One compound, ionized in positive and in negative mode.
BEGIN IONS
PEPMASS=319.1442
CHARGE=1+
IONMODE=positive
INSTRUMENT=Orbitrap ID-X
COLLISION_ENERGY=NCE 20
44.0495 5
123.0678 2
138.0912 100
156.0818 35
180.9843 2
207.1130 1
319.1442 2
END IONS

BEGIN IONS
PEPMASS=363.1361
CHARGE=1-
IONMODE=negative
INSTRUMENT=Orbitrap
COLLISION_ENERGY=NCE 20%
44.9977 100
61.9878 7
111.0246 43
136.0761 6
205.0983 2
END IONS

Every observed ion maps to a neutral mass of 318.1369 from 319.1442 as [M+H]+, 318.1379 from 363.1361 as [M+HCOO]-.
1. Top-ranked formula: C17H19FN2O3
2. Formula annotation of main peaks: from the [M+HCOO]- precursor, 111.0246 C6H4FO-
3. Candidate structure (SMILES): COc1ccc(C)cc1NC(=O)NCCOc1ccc(F)cc1
